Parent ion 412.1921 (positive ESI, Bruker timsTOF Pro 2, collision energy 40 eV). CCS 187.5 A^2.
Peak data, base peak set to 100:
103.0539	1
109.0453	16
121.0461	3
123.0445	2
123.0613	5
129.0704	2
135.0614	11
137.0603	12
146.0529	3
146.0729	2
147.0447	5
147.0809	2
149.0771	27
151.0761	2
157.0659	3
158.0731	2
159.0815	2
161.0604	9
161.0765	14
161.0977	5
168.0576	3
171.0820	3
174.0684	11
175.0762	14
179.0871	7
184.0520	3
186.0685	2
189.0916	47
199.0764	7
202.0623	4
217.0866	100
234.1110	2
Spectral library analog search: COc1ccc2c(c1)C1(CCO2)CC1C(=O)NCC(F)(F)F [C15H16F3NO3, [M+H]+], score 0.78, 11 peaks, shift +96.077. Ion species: [M+H]+. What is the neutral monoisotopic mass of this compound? 411.1846. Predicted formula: C24H26FNO4. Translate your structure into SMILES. COc1ccc2c(c1)C1(CCO2)CC1C(=O)NC1(c2cccc(F)c2)CCOCC1.
